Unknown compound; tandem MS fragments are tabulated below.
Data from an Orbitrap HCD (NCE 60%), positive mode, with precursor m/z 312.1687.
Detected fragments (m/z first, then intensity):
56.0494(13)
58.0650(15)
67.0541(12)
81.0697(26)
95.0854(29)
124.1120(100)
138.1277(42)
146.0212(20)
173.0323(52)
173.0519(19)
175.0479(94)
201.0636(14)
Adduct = [M+H]+
Neutral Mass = 311.1609
Precursor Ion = C16H21F3N3+
Fragments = 175.0479 C7H6F3N2+; 173.0323 C7H4F3N2+; 124.1120 C8H14N+
Formula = C16H20F3N3
Rdbe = 7
Groups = tertiary amine; aniline nitrogen; pyridine; pyrrolidine; trifluoromethyl
Smiles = FC(F)(F)c1cc(N2CC(N3CC4CCCC4C3)C2)ccn1
